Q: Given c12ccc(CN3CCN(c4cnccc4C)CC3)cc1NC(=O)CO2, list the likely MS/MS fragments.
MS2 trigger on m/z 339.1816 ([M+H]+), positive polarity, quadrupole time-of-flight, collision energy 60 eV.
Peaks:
MAJOR (30-100%): m/z 134.0607 [C8H8NO+], 162.0558 [C9H8NO2+]
MODERATE (5-30%): m/z 77.0387 [C6H5+], 79.0544 [C6H7+], 106.0656 [C7H8N+], 121.0769 [C7H9N2+], 132.0452 [C8H6NO+]
MINOR (0-5%): m/z 93.0574 [C6H7N+]
